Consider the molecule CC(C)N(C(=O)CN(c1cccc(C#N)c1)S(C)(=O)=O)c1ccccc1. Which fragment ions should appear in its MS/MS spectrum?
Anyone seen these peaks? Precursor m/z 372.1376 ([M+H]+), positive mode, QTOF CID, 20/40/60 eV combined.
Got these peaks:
+++ > 30 %: m/z 131.061
++ 5–30 %: m/z 104.050 / 120.045 / 209.039 / 293.153 / 330.091 / 372.139
+ ≤ 5 %: m/z 162.092
Ion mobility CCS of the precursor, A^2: 182.7
